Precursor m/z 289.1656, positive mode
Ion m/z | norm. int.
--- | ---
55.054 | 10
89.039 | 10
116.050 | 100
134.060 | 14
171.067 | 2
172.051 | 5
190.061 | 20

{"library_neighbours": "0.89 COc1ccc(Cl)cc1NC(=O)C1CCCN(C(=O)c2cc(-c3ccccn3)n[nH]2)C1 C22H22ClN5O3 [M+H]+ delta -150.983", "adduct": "[M+H]+", "candidate_formulas": "C15H20N4O2 (-1.0 ppm), C10H21ClN8 (+1.9 ppm), C7H22ClFN8O (-2.0 ppm), C8H20N10S (-3.4 ppm), C14H24O6 (+3.6 ppm); 10 CHNOPSFCl formulas within 5 ppm", "formula": "C15H20N4O2", "smiles": "CCC(C)C(CO)NC(=O)c1cc(-c2ccccn2)n[nH]1", "instrument": "Orbitrap ID-X", "collision_energy": "NCE 60"}
